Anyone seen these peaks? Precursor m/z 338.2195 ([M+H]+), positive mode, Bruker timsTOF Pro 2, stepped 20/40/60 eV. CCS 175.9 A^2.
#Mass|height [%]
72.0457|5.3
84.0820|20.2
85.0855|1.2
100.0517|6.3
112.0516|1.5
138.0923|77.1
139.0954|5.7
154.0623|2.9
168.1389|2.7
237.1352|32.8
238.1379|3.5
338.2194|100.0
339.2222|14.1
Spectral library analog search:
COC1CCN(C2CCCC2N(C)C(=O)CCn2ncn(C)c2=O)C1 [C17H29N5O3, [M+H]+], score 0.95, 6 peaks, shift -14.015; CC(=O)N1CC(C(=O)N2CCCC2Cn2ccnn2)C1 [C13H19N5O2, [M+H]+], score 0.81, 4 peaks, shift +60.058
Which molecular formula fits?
C16H27N5O3
Putative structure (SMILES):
COC1CCN(C2CCCC2NC(=O)CCn2ncn(C)c2=O)C1
